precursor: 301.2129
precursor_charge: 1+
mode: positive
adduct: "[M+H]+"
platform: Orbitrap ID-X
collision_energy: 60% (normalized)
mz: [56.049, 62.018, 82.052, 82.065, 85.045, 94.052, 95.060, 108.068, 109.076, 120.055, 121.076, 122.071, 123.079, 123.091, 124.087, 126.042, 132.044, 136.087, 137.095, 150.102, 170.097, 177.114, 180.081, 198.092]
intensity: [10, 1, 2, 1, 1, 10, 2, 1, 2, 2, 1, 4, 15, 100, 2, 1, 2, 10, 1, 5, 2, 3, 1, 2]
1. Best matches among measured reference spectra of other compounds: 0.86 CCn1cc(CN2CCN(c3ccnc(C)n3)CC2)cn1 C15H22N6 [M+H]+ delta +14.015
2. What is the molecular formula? C16H24N6
3. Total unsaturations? 8
4. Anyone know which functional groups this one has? tertiary amine; piperazine; pyrazole; pyrimidine
5. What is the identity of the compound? 2-methyl-4-{4-[(1,3,5-trimethyl-1H-pyrazol-4-yl)methyl]piperazin-1-yl}pyrimidine
6. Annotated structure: Cc1nccc(N2CCN(Cc3c(C)nn(C)c3C)CC2)n1
